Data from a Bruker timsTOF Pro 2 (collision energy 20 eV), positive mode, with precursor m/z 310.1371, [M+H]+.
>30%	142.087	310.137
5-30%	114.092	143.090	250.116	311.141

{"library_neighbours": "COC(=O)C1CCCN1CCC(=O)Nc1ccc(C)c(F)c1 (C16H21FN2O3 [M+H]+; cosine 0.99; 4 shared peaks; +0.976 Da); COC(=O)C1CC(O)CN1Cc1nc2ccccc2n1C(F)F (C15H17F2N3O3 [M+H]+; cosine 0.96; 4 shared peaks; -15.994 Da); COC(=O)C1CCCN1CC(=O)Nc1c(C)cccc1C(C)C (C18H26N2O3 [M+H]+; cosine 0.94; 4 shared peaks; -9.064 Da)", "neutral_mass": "309.1289", "candidate_formulas": "C15H17F2N3O2 (+3.0 ppm), C12H24ClN3O2S (+6.6 ppm), C18H16FN3O (+6.7 ppm), C8H14F3N9O (+8.0 ppm); 31 CHNOPSFCl formulas within 10 ppm", "formula": "C15H17F2N3O2", "smiles": "COC(=O)C1CCCN1Cc1nc2ccccc2n1C(F)F"}
